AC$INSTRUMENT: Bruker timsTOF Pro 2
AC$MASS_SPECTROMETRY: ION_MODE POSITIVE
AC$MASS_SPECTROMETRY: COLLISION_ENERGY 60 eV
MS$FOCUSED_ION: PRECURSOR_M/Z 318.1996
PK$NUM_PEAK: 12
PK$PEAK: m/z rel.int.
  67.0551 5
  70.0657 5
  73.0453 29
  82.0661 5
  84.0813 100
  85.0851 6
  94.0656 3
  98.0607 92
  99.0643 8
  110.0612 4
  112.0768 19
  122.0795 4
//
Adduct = [M+H]+
Formula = C15H25F2N3O2
Groups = amide, urea, piperidine, pyrrolidine
Smiles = CCC(NC(=O)C1CCCN(C(=O)N2CCCC2)C1)C(F)F
